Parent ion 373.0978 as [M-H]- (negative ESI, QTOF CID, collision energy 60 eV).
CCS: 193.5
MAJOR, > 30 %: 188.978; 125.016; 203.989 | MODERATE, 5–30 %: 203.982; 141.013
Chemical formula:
C16H23ClN2O4S
Fragmentation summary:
203.989 C7H7ClNO2S-; 188.978 C7H6ClO2S-; 125.016 C7H6Cl-
The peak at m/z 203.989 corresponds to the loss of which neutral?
C9H15NO2
Proposed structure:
CCN(CC(=O)O)C1CCN(S(=O)(=O)c2cccc(Cl)c2C)CC1
